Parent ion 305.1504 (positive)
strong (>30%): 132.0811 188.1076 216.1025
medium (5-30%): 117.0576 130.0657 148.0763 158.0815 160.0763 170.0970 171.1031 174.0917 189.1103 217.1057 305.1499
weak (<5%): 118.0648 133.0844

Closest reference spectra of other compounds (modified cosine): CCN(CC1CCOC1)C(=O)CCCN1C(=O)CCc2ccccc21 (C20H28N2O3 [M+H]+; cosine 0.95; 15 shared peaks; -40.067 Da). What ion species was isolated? [M+H]+. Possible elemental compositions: C16H20N2O4 (+2.7 ppm), C14H22F2N2OS (+3.4 ppm), C7H19F3N8S (+8.5 ppm); 29 CHNOPSFCl formulas within 10 ppm. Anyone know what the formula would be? C16H20N2O4. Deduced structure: CN(CC(=O)O)C(=O)CCCN1C(=O)CCc2ccccc21. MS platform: Bruker timsTOF Pro 2. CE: 20/40/60 eV combined. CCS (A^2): 169.1.
